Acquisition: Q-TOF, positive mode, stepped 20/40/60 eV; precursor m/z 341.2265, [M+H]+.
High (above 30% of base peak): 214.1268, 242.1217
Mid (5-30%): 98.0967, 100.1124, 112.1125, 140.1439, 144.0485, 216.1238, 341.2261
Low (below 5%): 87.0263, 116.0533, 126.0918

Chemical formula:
C18H32N2O2S
Deduced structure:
CC1CCN(C(=O)CSC(C)(C)C(=O)N2CCC(C)C2C)C1C
Identify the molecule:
1-(2,3-dimethylpyrrolidin-1-yl)-2-{[2-(2,3-dimethylpyrrolidin-1-yl)-2-oxoethyl]sulfanyl}-2-methylpropan-1-one
